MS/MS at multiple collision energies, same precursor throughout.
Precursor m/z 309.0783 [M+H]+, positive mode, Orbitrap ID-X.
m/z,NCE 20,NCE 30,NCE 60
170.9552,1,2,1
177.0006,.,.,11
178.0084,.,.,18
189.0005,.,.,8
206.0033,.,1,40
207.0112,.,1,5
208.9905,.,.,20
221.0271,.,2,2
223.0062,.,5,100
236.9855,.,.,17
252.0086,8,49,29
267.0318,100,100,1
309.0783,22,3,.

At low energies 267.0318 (C12H11O5S+) dominates the spectrum; 223.0062 (C10H7O4S+) does so at high energies.
1. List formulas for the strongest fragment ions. 267.0318 C12H11O5S+, 252.0086 C11H8O5S+, 223.0062 C10H7O4S+, 206.0033 C10H6O3S+, 178.0084 C9H6O2S+, 177.0006 C9H5O2S+
2. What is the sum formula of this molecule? C15H16O5S
3. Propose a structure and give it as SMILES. O=c1sc(C(=O)OC(C)C)cc2ccc(OC)c(OC)c12
